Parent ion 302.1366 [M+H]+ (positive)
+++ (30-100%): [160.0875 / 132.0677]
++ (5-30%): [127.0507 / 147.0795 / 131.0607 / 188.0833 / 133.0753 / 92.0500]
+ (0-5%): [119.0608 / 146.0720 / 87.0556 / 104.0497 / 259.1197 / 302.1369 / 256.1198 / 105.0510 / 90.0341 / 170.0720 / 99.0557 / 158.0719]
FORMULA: C13H15N7O2
FRAGMENTS: 188.0833 C10H10N3O+, 160.0875 C9H10N3+, 133.0753 C8H9N2+, 132.0677 C8H8N2+, 131.0607 C8H7N2+, 127.0507 C5H7N2O2+, 119.0608 C7H7N2+, 92.0500 C6H6N+
GROUPS: amide; imide; aniline nitrogen; urea; benzene ring
SMILES: Cc1nnnn1-c1cccc(NCC(=O)N2CCNC2=O)c1
INSTRUMENT: Bruker timsTOF Pro 2
COLLISION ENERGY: 20/40/60 eV combined
CCS: 174.2
